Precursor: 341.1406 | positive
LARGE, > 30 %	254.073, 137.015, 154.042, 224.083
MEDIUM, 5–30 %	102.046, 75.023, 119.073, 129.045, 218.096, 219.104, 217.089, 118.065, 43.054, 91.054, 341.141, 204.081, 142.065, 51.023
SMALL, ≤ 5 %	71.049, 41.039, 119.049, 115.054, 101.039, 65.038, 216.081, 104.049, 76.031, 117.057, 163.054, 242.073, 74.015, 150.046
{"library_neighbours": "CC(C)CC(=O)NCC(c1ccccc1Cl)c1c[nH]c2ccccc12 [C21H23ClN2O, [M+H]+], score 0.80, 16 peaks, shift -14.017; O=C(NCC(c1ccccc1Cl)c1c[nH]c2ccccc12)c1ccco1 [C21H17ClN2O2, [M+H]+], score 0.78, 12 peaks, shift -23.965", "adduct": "[M+H]+", "neutral_mass": "340.1342", "formula": "C20H21ClN2O", "smiles": "CC(C)C(=O)NCC(c1ccccc1Cl)c1c[nH]c2ccccc12", "instrument": "Orbitrap ID-X, MSn scans merged into one pseudo-MS2", "collision_energy": "NCE 15/20/40/60 merged"}
